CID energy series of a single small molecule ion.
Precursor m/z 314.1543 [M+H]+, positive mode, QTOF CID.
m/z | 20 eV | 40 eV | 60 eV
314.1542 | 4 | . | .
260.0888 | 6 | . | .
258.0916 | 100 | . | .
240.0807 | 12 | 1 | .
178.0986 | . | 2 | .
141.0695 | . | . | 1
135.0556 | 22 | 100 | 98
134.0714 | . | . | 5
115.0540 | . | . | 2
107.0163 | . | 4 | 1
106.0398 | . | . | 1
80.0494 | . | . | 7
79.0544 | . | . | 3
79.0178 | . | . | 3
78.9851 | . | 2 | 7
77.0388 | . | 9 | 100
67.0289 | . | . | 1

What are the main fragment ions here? 258.0916 C10H16N3O3S+; 240.0807 C10H14N3O2S+; 135.0556 C7H7N2O+
Which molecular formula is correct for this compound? C14H23N3O3S
Proposed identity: 1-tert-butyl-5-cyclopropyl-N-(2-methanesulfonylethyl)-1H-pyrazole-3-carboxamide
Structure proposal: CC(C)(C)n1nc(C(=O)NCCS(C)(=O)=O)cc1C1CC1
